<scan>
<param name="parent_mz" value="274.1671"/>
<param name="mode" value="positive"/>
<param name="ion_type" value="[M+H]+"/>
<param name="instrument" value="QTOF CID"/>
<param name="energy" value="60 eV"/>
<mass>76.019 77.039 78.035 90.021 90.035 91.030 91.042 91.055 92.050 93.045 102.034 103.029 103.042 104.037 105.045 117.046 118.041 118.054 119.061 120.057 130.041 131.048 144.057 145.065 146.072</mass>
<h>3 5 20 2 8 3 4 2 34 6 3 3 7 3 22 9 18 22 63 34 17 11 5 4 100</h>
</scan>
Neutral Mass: 273.1590
Formula: C14H19N5O
Smiles: Cc1cc(C(=O)N(C)C2CCNC2)c2cnn(C)c2n1
